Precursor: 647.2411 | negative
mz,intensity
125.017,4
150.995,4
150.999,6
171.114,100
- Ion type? [2M-H]-
- What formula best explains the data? C16H21ClN2O3
- Deduce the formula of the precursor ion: C32H41Cl2N4O6-
- Annotation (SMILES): O=C(O)CCCN1CCN(C(=O)Cc2ccc(Cl)cc2)CC1
- Instrument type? Bruker timsTOF Pro 2
- Which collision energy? 60 eV
- CCS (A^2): 246.3
